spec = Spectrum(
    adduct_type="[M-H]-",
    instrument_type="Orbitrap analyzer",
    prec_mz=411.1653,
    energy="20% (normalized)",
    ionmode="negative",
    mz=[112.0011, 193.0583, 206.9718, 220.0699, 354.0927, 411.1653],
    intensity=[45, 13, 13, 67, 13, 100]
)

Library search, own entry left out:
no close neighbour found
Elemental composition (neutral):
C19H23F3N4O3
Exercise: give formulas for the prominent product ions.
220.0699 C8H9F3N3O-
Structure, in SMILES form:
CCCCOc1ccc(NC(=O)N2CCC(c3nnc(C(F)(F)F)o3)CC2)cc1
